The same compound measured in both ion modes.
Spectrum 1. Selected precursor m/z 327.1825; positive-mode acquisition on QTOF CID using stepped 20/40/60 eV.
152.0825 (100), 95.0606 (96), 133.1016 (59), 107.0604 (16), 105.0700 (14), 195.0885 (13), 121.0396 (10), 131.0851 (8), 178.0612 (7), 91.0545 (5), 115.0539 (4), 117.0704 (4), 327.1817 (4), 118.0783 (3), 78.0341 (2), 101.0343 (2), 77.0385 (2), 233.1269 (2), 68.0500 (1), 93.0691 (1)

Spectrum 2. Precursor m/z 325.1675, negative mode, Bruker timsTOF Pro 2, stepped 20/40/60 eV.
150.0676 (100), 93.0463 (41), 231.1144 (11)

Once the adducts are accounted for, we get 326.1752 from 327.1825 as [M+H]+; 326.1748 from 325.1675 as [M-H]-.
1. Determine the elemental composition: C18H22N4O2
2. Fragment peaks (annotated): from the [M-H]- precursor, 231.1144 C13H15N2O2-; 150.0676 C7H8N3O-; 93.0463 C5H5N2-
3. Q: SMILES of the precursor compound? Cc1cc(C)cc(C(C)NC(=O)NCC(=O)Nc2cccnc2)c1
